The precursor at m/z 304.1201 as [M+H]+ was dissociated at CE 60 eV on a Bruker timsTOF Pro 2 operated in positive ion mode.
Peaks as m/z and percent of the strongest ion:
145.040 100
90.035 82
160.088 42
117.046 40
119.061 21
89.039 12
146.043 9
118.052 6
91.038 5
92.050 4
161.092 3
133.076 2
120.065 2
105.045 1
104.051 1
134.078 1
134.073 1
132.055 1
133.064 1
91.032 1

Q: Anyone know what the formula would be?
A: C17H13N5O
Q: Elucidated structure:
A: O=C(c1n[nH]c2ccccc12)N1CCn2c1nc1ccccc12
